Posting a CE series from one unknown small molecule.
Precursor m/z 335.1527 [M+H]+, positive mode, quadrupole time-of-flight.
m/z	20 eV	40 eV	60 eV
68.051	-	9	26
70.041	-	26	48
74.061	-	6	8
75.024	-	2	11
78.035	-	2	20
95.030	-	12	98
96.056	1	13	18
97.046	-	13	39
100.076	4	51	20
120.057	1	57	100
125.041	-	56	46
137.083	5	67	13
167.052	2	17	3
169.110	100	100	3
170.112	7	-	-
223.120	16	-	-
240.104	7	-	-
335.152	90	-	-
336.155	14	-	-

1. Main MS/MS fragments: 167.052 C9H8FO2+, 125.041 C7H6FO+, 100.076 C5H10NO+, 97.046 C6H6F+, 95.030 C6H4F+, 70.041 C2H4N3+, 68.051 C4H6N+
2. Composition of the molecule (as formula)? C16H19FN4O3
3. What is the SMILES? COC1CC(c2ncn[nH]2)N(C(=O)CCOc2ccc(F)cc2)C1
